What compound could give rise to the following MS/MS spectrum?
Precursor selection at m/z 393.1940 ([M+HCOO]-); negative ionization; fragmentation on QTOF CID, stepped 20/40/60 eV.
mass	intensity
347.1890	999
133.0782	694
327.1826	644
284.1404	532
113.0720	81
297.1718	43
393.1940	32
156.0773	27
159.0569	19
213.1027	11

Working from [M+HCOO]-: M = 393.1940 - 44.9982 = 348.1958 Da.
The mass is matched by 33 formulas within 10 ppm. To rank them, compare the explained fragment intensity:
C18H25FN4O2 -1.0 ppm, 100%
C13H26ClFN8 +1.4 ppm, 100%
C21H24N4O +2.3 ppm, 100%
C19H29N2O2P -2.5 ppm, 100%
C14H21FN10 +6.7 ppm, 100%
Fragment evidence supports C18H25FN4O2 and C21H24N4O equally; accepted formula C18H25FN4O2 at -1.0 ppm with RDBE 8.
Observed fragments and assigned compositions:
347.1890 C18H24FN4O2-, loss of formic acid from the adduct (CH2O2)
327.1826 C18H23N4O2-, loss of CH3FO2
297.1718 C17H21N4O-, loss of C2H5FO3
284.1404 C16H18N3O2-, loss of C3H8FNO2
133.0782 C5H10FN2O-, loss of C14H16N2O3
113.0720 C5H9N2O-, loss of C14H17FN2O3
Structure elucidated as c1cc2c(CCNC(=O)NC(C)C(=O)NCCF)cn(C)c2cc1C; its formula is C18H25FN4O2.
